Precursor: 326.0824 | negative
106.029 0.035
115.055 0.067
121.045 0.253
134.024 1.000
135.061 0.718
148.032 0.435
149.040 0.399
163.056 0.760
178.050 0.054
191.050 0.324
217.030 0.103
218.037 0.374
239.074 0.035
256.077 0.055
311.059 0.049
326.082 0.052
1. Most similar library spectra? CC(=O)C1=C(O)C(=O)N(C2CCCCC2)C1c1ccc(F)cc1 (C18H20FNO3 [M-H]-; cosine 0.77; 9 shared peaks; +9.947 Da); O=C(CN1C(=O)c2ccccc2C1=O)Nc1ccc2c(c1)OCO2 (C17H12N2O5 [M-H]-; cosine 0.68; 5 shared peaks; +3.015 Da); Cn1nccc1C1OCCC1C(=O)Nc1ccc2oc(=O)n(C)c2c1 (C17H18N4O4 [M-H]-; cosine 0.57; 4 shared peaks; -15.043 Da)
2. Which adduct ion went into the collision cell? [M-H]-
3. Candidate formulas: C14H19ClN3O2P (-2.0 ppm), C18H14FNO4 (-3.1 ppm), C10H16ClF2N5O3 (-4.0 ppm); 33 CHNOPSFCl formulas within 5 ppm
4. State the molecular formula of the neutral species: C18H14FNO4
5. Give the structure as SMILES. c1ccc(C2C(C(C)=O)=C(O)C(=O)N2c2ccc(O)cc2)cc1F
6. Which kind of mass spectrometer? Orbitrap ID-X
7. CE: NCE 45%
